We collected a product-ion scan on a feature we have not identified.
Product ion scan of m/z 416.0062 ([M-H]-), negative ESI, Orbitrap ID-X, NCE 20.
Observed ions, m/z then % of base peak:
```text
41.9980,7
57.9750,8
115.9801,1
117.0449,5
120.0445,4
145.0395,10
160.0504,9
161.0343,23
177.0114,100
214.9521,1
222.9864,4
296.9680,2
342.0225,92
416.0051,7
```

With [M-H]- as the ion type, we get M = 416.0062 + 1.0073 = 417.0135.
Elemental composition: C18H16BrN3O2S, -2.8 ppm, RDBE 12.
Fragment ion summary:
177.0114 C8H5N2OS-, loss of C10H10BrNO
41.9980 CNO-, loss of C17H15BrN2OS; cyanate
Assigned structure Cc1cc(Br)cc(C)c1NC(=O)Cn1nc(-c2ccccc2)oc1=S; molecular formula C18H16BrN3O2S.
